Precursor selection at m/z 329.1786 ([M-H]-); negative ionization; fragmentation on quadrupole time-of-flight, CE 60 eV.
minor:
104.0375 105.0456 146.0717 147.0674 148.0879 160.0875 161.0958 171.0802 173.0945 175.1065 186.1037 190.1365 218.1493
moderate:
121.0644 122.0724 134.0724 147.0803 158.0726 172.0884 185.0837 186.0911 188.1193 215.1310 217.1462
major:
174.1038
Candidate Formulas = C18H23FN4O (+0.9 ppm), C15H29F3O2S (+5.6 ppm), C18H26N4S (-5.9 ppm), C12H25F3N4O3 (-6.1 ppm), C15H27FN4OS (-9.3 ppm); 31 CHNOPSFCl formulas within 10 ppm
Formula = C18H23FN4O
Fragments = 217.1462 C12H17N4-; 186.0911 C12H12NO-; 185.0837 C10H9N4-; 174.1038 C10H12N3-; 172.0884 C10H10N3-; 158.0726 C9H8N3-; 134.0724 C7H8N3-; 121.0644 C8H9O-
Smiles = O=C(C(F)=C1CCC1)N1CC(c2nc(C3CC3)n[nH]2)C(C2CC2)C1
